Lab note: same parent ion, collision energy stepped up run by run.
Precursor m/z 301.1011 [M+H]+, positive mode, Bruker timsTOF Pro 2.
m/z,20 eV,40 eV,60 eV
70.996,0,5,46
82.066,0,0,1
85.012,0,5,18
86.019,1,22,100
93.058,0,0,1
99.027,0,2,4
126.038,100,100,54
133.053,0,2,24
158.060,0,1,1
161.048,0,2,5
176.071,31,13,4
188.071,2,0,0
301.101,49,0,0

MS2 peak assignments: 176.071 C10H10NO2+; 133.053 C8H7NO+; 126.038 C6H8NS+
Based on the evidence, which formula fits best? C16H16N2O2S
What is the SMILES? COc1ccc2c(OCc3nc(C)c(C)s3)ccnc2c1
